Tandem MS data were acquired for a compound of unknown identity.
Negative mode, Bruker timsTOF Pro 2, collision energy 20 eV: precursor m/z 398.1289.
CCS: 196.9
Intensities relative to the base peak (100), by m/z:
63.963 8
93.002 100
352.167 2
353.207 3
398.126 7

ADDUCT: [M-H]-
FORMULA: C19H21N5O3S
SMILES: CCS(=O)(=O)N1Cc2ccccc2CC1C(=O)NCc1nnc2ccccn12
